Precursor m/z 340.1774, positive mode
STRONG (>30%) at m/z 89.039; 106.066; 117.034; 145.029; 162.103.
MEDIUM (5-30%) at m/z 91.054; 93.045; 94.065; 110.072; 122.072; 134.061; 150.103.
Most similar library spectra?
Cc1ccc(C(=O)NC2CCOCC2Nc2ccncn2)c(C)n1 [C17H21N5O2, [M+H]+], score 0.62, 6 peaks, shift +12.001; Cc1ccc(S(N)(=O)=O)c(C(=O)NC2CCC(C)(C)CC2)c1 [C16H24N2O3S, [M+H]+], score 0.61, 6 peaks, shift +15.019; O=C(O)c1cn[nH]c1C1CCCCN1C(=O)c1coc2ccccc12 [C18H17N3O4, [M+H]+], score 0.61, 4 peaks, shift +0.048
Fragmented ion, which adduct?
[M+H]+
Deduce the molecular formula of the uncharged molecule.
C18H21N5O2
List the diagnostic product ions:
91.054 = benzyl/tropylium
Inferred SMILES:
NC(=O)c1ccc(CC(=O)NCc2nnc(C3CC3)n2C2CC2)cc1
Which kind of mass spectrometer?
Bruker timsTOF Pro 2
Collision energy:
60 eV
CCS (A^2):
171.4
